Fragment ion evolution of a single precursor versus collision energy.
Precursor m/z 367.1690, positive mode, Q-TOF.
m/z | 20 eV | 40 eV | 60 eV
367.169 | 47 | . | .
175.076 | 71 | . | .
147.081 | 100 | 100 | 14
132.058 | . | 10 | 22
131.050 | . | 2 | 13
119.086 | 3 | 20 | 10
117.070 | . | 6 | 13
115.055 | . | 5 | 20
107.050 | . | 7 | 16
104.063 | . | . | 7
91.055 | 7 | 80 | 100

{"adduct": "[M+NH4]+", "fragments": "131.050 C9H7O+; 107.050 C7H7O+; 91.055 C7H7+", "formula": "C19H16FN5O", "smiles": "CN(Cc1ccccc1F)C(=O)c1ccc(-n2ncc(C#N)c2N)cc1", "name": "4-(5-amino-4-cyano-1H-pyrazol-1-yl)-N-[(2-fluorophenyl)methyl]-N-methylbenzamide"}
